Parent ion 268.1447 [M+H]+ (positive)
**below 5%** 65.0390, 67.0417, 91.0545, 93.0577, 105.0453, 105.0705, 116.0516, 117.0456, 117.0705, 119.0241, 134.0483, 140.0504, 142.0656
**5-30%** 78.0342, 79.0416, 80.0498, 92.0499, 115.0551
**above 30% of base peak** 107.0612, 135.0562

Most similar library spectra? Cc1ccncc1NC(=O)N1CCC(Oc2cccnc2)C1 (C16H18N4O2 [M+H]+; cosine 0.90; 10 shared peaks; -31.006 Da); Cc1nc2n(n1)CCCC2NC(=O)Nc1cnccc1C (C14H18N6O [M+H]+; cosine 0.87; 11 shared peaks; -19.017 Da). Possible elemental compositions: C16H17N3O (+1.0 ppm), C15H22ClNO (-5.9 ppm), C10H22ClN3O3 (+9.2 ppm), C11H23FNO3P (-9.5 ppm); 12 CHNOPSFCl formulas within 10 ppm. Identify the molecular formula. C16H17N3O. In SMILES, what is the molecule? Cc1ccncc1NC(=O)N1CCc2ccccc2C1. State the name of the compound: N-(4-methylpyridin-3-yl)-1,2,3,4-tetrahydroisoquinoline-2-carboxamide. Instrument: Bruker timsTOF Pro 2. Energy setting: 60 eV. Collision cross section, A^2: 167.1.
